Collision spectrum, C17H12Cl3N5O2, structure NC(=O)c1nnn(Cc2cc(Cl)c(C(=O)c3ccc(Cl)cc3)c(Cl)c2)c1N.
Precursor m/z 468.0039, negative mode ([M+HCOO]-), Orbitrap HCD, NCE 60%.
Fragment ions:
# HIGH
41.9981	110.0354
# MID
83.0245
